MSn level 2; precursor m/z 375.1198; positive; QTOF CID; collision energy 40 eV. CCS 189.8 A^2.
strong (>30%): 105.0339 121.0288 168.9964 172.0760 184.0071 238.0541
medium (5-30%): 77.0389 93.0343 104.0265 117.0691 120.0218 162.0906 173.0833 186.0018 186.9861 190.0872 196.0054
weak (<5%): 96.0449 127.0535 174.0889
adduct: [M+H]+
formula: C16H20F2N2O4S
smiles: O=C(c1cccc(S(=O)(=O)NCC2CC2)c1)N1CCC(OC(F)F)C1
